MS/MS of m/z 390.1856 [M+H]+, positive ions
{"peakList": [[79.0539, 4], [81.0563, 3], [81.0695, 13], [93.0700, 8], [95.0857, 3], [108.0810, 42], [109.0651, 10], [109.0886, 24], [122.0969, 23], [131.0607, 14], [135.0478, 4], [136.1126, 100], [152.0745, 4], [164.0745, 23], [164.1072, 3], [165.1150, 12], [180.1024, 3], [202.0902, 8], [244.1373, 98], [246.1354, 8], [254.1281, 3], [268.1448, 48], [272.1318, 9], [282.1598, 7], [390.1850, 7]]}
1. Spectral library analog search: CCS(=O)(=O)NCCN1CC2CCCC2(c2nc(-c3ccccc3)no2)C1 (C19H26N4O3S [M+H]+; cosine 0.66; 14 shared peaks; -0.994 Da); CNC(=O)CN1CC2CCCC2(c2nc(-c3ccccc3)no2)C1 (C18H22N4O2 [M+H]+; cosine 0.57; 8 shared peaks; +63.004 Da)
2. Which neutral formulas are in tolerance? C14H33Cl2N5OS (+0.1 ppm), C28H23NO (+0.9 ppm), C20H27N3O3S (+2.6 ppm), C12H32ClN7OS2 (-3.9 ppm), C11H26F2N7O4P (+8.0 ppm); 89 CHNOPSFCl formulas within 10 ppm
3. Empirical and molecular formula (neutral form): C20H27N3O3S
4. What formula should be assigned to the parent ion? C20H28N3O3S+
5. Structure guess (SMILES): CCCS(=O)(=O)CCN1CC2CCCC2(c2nc(-c3ccccc3)no2)C1
6. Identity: 5-[(3aS,6aS)-2-[2-(propane-1-sulfonyl)ethyl]-octahydrocyclopenta[c]pyrrol-3a-yl]-3-phenyl-1,2,4-oxadiazole
7. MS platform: Bruker timsTOF Pro 2
8. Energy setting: 40 eV
9. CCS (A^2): 191.6
